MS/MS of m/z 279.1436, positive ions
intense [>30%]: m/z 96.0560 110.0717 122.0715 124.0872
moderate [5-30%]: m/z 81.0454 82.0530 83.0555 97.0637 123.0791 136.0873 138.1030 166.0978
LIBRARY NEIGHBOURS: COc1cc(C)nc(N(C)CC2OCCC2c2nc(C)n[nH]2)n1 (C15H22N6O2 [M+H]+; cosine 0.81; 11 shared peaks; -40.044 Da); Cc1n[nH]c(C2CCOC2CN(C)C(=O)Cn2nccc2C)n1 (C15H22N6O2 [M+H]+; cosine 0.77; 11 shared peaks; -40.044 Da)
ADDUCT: [M+H]+
FORMULA: C11H17F3N4O
SMILES: Cc1n[nH]c(C2CCOC2CN(C)CC(F)(F)F)n1
NAME: methyl({[(2S,3S)-3-(3-methyl-1H-1,2,4-triazol-5-yl)oxolan-2-yl]methyl})(2,2,2-trifluoroethyl)amine
INSTRUMENT: Bruker timsTOF Pro 2
COLLISION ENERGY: 60 eV
CCS: 153.1
